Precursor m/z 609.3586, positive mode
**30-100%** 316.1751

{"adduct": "[2M+Na]+", "neutral_mass": "293.1852", "formula": "C14H23N5O2", "precursor_ion": "C28H46N10NaO4+", "instrument": "Bruker timsTOF Pro 2", "collision_energy": "20/40/60 eV combined", "ccs": "233.5"}
